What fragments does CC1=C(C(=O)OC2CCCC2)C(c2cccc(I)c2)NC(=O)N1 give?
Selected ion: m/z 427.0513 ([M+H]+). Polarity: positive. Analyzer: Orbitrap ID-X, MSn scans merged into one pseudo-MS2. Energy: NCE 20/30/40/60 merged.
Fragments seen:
[91.0541|8 (C7H7+); 102.0463|22; 126.0463|20; 128.0621|8; 130.0415|100; 143.0732|12; 154.0411|11; 256.9463|31; 257.9414|8 (C8H5INO+); 269.9782|30 (C10H9IN+); 280.9462|21 (C11H6IO+); 297.9726|61 (C11H9INO+); 298.9565|21 (C11H8IO2+); 315.9828|59 (C11H11INO2+); 358.9884|52 (C12H12IN2O3+); 427.0513|55 (C17H20IN2O3+)]
